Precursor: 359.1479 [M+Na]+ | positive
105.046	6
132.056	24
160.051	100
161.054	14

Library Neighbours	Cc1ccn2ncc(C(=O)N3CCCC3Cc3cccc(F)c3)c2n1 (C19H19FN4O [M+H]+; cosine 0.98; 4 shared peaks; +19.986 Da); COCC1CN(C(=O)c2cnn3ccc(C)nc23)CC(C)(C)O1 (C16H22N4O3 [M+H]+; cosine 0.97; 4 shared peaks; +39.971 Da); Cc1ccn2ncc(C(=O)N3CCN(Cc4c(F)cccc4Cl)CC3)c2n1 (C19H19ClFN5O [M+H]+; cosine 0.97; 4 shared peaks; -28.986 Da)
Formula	C19H20N4O2
Fragments	160.051 C8H6N3O+, 132.056 C7H6N3+, 105.046 C6H5N2+
Rdbe	12
Groups	amide, benzene ring, imidazole
Smiles	O=C(Nc1nc2ccccc2n1C1CCCC1)c1cc(C2CC2)on1
Instrument	Bruker timsTOF Pro 2
Collision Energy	60 eV
Ccs	197.8
